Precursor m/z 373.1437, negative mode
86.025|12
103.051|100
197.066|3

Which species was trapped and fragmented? [M+HCOO]-. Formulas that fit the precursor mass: C13H26F2N2OS2 (+0.1 ppm), C15H24N2O4S (-0.6 ppm), C12H22F2N2O6 (+2.8 ppm); 50 CHNOPSFCl formulas within 10 ppm. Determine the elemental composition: C15H24N2O4S. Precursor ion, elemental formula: C16H25N2O6S-. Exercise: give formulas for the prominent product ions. 197.066 C10H13O2S-, 103.051 C3H7N2O2-, 86.025 C3H4NO2-. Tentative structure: CC(C)(C)c1ccc(S(=O)(=O)CCNC(=O)NCCO)cc1. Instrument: Bruker timsTOF Pro 2. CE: 40 eV. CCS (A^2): 181.0.
